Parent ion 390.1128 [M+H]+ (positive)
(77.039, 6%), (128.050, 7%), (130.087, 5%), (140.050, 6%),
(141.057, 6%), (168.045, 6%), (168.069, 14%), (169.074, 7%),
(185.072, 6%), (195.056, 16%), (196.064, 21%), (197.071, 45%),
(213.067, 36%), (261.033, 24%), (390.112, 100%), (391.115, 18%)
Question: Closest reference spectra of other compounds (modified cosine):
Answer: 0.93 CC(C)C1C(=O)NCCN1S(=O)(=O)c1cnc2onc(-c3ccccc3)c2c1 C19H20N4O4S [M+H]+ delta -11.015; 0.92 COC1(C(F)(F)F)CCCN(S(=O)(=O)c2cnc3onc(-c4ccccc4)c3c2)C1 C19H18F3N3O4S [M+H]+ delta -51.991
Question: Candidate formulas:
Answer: C18H19N3O5S (+2.5 ppm), C15H20F5NO3S (-7.4 ppm), C14H21FN5O3PS (-8.1 ppm); 144 CHNOPSFCl formulas within 10 ppm
Question: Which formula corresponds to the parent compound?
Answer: C18H19N3O5S
Question: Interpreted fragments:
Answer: 261.033 C12H9N2O3S+, 197.071 C12H9N2O+, 196.064 C6H14NO4S+
Question: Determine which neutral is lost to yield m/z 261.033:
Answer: C6H11NO2
Question: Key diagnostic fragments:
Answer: 77.039 = phenyl
Question: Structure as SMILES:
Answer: COC1COCC1N(C)S(=O)(=O)c1cnc2onc(-c3ccccc3)c2c1
Question: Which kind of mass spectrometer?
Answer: Bruker timsTOF Pro 2
Question: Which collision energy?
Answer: stepped 20/40/60 eV
Question: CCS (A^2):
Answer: 187.1
